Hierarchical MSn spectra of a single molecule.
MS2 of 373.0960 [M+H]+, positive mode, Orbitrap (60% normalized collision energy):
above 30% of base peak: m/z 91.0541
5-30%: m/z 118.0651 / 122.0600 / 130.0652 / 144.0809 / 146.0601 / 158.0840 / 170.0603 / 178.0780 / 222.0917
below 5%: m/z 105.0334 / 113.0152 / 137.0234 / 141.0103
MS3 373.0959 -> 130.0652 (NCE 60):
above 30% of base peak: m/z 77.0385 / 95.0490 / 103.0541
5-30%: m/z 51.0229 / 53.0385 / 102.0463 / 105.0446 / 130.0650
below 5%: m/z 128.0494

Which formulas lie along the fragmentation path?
C19H18ClN2O4+ -(C10H10ClNO4)-> C9H8N+
FORMULA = C19H17ClN2O4
SMILES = c1cc(Cl)ccc1OCC(=O)NC(Cc1c[nH]c2ccccc12)C(=O)O
